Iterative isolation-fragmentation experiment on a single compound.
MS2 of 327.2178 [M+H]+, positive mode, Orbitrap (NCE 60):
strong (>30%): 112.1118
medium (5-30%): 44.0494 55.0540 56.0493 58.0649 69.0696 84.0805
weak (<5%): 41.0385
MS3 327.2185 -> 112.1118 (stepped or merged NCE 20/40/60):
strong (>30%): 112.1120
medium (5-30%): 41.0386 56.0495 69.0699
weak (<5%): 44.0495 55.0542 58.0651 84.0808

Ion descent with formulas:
C19H27N4O+ -(C12H13N3O)-> C7H14N+
Q: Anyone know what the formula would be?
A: C19H26N4O
Q: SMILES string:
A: N(C(=O)c1cnn(CCN2CCCCC2)c1)c1c(C)cccc1C
